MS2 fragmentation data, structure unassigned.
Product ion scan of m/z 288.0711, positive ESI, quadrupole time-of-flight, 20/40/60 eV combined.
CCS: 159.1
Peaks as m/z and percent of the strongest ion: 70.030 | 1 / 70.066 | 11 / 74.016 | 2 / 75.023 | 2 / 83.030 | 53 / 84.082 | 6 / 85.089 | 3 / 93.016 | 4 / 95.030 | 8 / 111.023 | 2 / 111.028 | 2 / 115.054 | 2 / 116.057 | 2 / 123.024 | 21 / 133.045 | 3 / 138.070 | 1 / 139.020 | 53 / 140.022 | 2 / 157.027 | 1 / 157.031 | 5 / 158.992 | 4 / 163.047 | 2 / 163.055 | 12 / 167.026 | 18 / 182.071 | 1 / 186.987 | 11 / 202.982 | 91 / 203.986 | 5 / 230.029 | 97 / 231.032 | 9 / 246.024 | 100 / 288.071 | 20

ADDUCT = [M+H]+
FORMULA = C12H14FNO4S
SMILES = C=CCN(CC)S(=O)(=O)c1cc(F)cc(C(=O)O)c1
NAME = 3-[ethyl(prop-2-en-1-yl)sulfamoyl]-5-fluorobenzoic acid
